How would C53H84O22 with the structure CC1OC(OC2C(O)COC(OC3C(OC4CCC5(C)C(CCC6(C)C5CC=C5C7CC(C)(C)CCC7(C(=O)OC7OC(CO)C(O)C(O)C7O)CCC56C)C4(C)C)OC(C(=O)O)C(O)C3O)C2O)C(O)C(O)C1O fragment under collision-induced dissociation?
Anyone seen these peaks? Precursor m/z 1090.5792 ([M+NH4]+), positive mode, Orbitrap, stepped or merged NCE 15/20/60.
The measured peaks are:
strong (>30%): 439.3576
medium (5-30%): 323.0977 279.1073 [C11H19O8+] 247.1691 205.1952 191.1792 129.0541 [C6H9O3+] 121.1010 119.0852 107.0852 95.0852 81.0696 [C6H9+]
